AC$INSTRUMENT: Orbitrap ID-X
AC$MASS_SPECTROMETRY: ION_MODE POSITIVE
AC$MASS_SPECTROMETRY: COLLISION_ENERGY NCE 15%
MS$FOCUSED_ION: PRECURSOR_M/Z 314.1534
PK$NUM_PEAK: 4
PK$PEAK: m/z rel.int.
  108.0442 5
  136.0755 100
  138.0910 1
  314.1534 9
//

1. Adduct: [M+H]+
2. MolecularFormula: C14H23N3O3S
3. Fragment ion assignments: 136.0755 C8H10NO+, 108.0442 C6H6NO+
4. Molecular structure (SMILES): CCOc1ccc(CN2CCN(S(=O)(=O)CC)CC2)cn1
5. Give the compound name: 1-(ETHANESULFONYL)-4-[(6-ETHOXYPYRIDIN-3-YL)METHYL]PIPERAZINE
